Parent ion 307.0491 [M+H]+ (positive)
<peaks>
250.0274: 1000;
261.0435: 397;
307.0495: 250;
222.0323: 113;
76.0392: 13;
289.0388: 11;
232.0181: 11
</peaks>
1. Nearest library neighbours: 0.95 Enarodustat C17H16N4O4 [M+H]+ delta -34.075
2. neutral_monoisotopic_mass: 306.0407
3. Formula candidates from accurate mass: C15H7ClN6 (-0.8 ppm), C14H11ClN2O4 (+3.6 ppm), C9H16F2O5S2 (+3.6 ppm), C20H6N2O2 (-3.6 ppm); 39 CHNOPSFCl formulas within 5 ppm
4. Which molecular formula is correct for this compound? C14H11ClN2O4
5. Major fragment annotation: 261.0435 C13H10ClN2O2+
6. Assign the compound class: Organic acids and derivatives > Carboxylic acids and derivatives > Amino acids, peptides, and analogues
7. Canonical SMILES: O=C(O)CNC(=O)c1ncc(-c2cccc(Cl)c2)cc1O
8. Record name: Vadadustat
9. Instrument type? Orbitrap ID-X
10. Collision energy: NCE 20%
